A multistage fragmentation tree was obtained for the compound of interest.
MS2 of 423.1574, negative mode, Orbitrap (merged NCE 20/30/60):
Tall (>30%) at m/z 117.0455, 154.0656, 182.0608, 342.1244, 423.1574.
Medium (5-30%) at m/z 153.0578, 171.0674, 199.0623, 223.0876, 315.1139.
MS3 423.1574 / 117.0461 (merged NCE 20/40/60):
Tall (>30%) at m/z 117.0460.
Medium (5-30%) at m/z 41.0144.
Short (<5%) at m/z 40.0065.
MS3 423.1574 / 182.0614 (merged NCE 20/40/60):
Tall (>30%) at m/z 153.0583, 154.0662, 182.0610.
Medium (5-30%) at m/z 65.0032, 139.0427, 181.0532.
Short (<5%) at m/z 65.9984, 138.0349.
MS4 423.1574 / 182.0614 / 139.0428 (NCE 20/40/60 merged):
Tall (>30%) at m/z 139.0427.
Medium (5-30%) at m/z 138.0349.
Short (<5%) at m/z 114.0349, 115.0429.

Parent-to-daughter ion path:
C24H19N6O2-, minus C17H14N4O2 gives C7H5N2-
Which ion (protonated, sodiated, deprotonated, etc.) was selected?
[M-H]-
Best-fit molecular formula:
C24H20N6O2
Elucidated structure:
Cc1ccc(-c2cc(C(=O)NCc3nncn3-c3ccccc3)c3c(C)noc3n2)cc1
